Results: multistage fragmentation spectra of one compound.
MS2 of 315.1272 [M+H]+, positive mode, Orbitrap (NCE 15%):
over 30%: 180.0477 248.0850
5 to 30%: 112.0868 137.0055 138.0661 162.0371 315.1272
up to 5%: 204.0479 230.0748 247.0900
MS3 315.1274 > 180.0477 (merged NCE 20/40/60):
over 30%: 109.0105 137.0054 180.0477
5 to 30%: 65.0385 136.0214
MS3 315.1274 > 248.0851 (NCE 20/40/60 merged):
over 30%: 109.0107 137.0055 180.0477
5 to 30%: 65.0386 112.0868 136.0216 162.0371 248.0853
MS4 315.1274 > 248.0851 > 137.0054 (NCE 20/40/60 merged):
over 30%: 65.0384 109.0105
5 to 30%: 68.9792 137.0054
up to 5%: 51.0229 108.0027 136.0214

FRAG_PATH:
C16H19N4OS+ -(C7H9N3)-> C9H10NOS+
C16H19N4OS+ -(C4H5N)-> C12H14N3OS+ -(C5H9N3)-> C7H5OS+
What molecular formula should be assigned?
C16H18N4OS
Report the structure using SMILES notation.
O=C(CC(c1ccsc1)n1cccc1)NCCn1cccn1
